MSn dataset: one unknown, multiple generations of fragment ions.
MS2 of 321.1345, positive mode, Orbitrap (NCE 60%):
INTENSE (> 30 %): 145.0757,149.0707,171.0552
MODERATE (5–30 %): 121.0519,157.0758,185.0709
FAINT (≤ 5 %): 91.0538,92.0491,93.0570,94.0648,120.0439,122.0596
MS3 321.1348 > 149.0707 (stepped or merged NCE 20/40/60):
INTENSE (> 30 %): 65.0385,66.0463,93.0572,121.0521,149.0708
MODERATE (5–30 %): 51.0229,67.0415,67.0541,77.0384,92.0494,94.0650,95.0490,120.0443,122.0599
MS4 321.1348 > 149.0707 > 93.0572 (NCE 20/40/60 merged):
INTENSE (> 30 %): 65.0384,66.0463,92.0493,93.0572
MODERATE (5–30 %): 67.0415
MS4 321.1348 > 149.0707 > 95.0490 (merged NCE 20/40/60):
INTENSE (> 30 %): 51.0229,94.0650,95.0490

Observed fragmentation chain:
C18H17N4O2+ -(C10H8N2O)-> C8H9N2O+ -(C2H2N2)-> C6H7O+
adduct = [M+H]+
formula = C18H16N4O2
smiles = c12cccnc1cccc2NC(=O)Cn1nc(C2CC2)ccc1=O
